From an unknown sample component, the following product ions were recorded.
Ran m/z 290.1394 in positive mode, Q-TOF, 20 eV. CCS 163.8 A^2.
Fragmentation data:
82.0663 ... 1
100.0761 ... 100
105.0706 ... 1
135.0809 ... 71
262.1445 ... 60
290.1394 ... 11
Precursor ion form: [M+H-NH3]+
Formula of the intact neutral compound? C16H22N2O4
Structure, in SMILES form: COc1cccc(C(C)C(=O)N2CCOC(C)C2C(N)=O)c1
